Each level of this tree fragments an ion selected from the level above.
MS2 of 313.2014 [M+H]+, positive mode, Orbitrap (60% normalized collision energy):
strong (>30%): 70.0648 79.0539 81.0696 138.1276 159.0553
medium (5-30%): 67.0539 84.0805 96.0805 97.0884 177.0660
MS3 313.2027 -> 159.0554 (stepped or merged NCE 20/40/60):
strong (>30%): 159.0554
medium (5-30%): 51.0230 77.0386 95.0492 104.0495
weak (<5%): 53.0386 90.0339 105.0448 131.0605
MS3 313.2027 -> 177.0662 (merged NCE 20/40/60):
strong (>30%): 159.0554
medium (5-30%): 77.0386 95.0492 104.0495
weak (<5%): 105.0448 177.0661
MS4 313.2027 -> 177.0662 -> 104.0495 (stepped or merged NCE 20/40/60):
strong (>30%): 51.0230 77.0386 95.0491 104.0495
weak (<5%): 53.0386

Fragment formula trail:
C18H25N4O+ -(C9H18N2)-> C9H7N2O+
formula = C18H24N4O
class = Organoheterocyclic compounds > Benzopyrazoles > Indazoles
name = granisetron
smiles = CN1C2CCCC1CC(NC(=O)c1nn(C)c3ccccc13)C2
